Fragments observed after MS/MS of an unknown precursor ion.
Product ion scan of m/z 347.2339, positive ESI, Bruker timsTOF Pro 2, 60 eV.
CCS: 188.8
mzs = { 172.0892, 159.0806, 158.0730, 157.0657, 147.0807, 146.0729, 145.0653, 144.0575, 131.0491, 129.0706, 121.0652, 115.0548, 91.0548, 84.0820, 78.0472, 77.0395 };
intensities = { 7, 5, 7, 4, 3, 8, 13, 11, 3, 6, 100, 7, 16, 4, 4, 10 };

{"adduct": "[M+H]+", "formula": "C20H30N2O3", "groups": "amide; methoxy; tertiary amine; benzene ring", "smiles": "C1COCCC1NC(=O)CN1CCCCCC1c1ccc(OC)cc1"}
